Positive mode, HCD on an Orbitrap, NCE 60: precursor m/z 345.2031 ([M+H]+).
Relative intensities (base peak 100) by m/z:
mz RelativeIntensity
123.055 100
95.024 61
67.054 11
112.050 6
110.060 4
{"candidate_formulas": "C17H24N6O2 (-0.7 ppm), C9H26ClFN10O (-1.6 ppm), C22H26F2O (+1.9 ppm), C12H24F4N6O (+3.1 ppm), C14H25FN6O3 (-4.0 ppm); 16 CHNOPSFCl formulas within 5 ppm", "formula": "C17H24N6O2", "fragments": "123.055 C6H7N2O+, 95.024 C4H3N2O+, 67.054 C5H7+", "groups": "amide; piperidine; pyrazole", "smiles": "CCOc1nccnc1NC1CCN(C(=O)c2ccnn2CC)CC1", "name": "3-ETHOXY-N-[1-(1-ETHYL-1H-PYRAZOLE-5-CARBONYL)PIPERIDIN-4-YL]PYRAZIN-2-AMINE"}
